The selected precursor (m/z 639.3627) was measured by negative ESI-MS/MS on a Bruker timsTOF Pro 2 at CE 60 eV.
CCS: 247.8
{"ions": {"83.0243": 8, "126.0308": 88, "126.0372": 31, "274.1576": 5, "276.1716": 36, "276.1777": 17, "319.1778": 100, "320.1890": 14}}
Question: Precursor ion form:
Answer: [2M-H]-
Question: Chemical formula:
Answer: C16H24N4O3
Question: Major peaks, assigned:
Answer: 319.1778 C16H23N4O3-, 276.1716 C15H22N3O2-, 274.1576 C15H20N3O2-, 126.0308 C4H4N3O2-, 83.0243 C3H3N2O-
Question: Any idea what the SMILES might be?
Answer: Nc1c(C(=O)NC(C2CCCC2)C2CCCC2)[nH]c(=O)[nH]c1=O
Question: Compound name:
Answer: 5-amino-N-(dicyclopentylmethyl)-2,6-dioxo-1,2,3,6-tetrahydropyrimidine-4-carboxamide
